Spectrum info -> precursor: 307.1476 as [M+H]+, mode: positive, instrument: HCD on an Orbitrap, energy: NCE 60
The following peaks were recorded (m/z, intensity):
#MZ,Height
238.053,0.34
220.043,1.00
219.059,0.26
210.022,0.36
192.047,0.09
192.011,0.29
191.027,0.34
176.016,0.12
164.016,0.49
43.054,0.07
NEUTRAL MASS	306.1402
PRECURSOR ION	C16H23N2O2S+
FRAGMENTS	220.043 C11H10NO2S+; 191.027 C9H7N2OS+; 164.016 C8H6NOS+
FORMULA	C16H22N2O2S
RDBE	7
GROUPS	amide, pyridine, thiophene
SMILES	CCn1ccc2sc(C)c(C(=O)NCCC(C)C)c2c1=O
